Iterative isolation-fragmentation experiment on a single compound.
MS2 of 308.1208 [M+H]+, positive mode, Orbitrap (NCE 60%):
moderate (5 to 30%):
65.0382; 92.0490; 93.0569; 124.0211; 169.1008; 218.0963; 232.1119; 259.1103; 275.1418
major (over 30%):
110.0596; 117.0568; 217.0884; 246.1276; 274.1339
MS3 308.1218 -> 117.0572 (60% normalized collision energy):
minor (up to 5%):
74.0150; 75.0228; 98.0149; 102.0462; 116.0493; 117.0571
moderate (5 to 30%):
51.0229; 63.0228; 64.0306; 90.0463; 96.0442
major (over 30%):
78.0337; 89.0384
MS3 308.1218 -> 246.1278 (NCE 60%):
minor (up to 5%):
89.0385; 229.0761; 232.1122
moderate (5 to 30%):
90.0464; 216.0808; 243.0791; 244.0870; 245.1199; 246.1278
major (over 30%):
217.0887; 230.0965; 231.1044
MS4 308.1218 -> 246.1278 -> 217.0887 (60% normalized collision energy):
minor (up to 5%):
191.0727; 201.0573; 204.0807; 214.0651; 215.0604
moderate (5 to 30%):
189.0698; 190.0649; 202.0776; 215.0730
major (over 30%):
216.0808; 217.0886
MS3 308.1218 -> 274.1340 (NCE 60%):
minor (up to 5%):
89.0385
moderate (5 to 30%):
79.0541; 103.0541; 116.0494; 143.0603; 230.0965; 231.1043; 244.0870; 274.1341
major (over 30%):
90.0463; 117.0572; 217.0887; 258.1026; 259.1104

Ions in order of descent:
C18H18N3S+ -(H2N2S)-> C18H16N+ -(C2H5)-> C16H11N+
C18H18N3S+ -(H2S)-> C18H16N3+
Question: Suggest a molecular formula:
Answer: C18H17N3S
Question: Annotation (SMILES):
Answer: c1(-c2ccc(SCc3ccccn3)nn2)ccc(CC)cc1
